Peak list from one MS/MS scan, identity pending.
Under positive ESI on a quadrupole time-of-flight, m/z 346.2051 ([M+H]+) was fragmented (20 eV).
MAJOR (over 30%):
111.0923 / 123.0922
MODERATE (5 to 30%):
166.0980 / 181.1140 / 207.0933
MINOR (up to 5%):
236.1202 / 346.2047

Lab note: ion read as [M+H]+, so M = 346.2051 - 1.0073 = 345.1978 Da.
A 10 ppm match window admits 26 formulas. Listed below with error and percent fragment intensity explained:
C15H25F2N5O2 +0.6 ppm, 97%
C16H29FN3O2P -0.9 ppm, 97%
C18H24FN5O +3.9 ppm, 100%
C13H27N7O2S +9.1 ppm, 97%
The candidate C18H24FN5O wins on explained fragment intensity; error +3.9 ppm, RDBE 9.
Candidate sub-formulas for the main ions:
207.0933 C11H12FN2O+, loss of C7H13N3
181.1140 C10H14FN2+, loss of C8H11N3O
166.0980 C8H12N3O+, loss of C10H13FN2
123.0922 C7H11N2+, loss of C11H14FN3O
111.0923 C6H11N2+, loss of C12H14FN3O
So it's N1(c2ccccc2F)CCN(C(=O)NCc2c(C)nn(C)c2C)CC1, which fits C18H24FN5O.
